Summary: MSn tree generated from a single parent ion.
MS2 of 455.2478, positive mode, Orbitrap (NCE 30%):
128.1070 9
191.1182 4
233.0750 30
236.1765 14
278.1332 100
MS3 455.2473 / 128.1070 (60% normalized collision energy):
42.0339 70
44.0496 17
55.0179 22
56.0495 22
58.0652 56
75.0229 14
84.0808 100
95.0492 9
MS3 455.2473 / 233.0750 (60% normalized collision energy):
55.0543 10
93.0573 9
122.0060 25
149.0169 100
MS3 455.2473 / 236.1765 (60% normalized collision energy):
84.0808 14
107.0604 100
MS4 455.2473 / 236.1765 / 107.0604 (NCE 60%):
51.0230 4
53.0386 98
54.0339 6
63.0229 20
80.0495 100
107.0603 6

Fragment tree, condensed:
C25H35N4O2S+, minus C18H21N3OS gives C7H14NO+
C25H35N4O2S+, minus C13H22N2O gives C12H13N2OS+
C25H35N4O2S+, minus C12H13NOS gives C13H22N3O+, minus C7H15NO gives C6H7N2+
Selected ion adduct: [M+H]+. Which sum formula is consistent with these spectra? C25H34N4O2S. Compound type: Benzenoids > Benzene and substituted derivatives > N-phenylthioureas. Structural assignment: CN(C)CCCCC(=O)Nc1ccc(NC(=S)NC(=O)c2ccc(C(C)(C)C)cc2)cc1. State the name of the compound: Tenovin-6.
